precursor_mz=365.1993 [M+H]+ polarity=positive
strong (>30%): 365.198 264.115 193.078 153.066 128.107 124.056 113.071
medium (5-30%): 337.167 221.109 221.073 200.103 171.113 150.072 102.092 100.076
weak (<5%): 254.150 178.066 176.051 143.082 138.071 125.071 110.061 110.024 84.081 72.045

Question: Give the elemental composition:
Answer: C18H25FN4O3
Question: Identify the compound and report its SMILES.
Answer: O=C(NCCN1CCCOCC1)NC1CCN(c2ccccc2F)C1=O
Question: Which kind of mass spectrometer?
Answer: Bruker timsTOF Pro 2
Question: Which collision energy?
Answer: 40 eV
Question: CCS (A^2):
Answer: 176.9
